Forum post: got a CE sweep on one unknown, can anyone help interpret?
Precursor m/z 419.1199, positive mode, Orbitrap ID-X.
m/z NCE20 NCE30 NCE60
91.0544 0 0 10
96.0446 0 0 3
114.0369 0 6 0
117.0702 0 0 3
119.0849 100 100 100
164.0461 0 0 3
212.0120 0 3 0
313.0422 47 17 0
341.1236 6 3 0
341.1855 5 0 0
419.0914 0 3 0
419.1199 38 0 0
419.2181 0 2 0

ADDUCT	[M+H]+
FORMULA	C19H22N4O3S2
SMILES	n1(Cc2cc(C)ccc2C)nc2ccc(S(=O)(=O)N3CCSCC3)cn2c1=O
